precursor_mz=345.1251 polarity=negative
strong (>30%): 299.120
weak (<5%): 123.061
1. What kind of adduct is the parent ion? [M+HCOO]-
2. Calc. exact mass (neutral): 300.1274
3. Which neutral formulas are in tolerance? C17H17FN2O2 (-1.7 ppm), C13H26Cl2O3 (+3.3 ppm), C12H20N4O3S (+4.3 ppm); 20 CHNOPSFCl formulas within 5 ppm
4. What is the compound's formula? C17H17FN2O2
5. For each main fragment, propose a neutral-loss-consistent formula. 299.120 C17H16FN2O2-, 123.061 C8H8F-
6. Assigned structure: CC(C(=O)Nc1cnc2c(c1)COCC2)c1cccc(F)c1
7. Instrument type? Orbitrap ID-X
8. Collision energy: NCE 20%
